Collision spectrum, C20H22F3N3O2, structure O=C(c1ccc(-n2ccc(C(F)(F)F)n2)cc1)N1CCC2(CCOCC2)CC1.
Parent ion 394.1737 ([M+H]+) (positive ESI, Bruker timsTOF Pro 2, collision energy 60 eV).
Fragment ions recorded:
116.0502	6.9
142.0533	6.3
164.0325	2.7
184.0376	9.1
191.0424	38.8
211.0487	53.8 C10H6F3N2+
239.0431	100.0 C11H6F3N2O+
Collision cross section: 200.6
